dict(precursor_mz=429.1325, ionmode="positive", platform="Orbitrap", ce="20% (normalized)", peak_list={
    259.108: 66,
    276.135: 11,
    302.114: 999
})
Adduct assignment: [M+H]+. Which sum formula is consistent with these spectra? C21H21ClN4O4. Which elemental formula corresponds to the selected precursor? C21H22ClN4O4+. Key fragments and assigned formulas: 302.114 C15H16N3O4+, 259.108 C14H15N2O3+. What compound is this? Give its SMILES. COc1ccc(-c2ccc(=O)n(CCNC(=O)Nc3ccccc3Cl)n2)cc1OC.
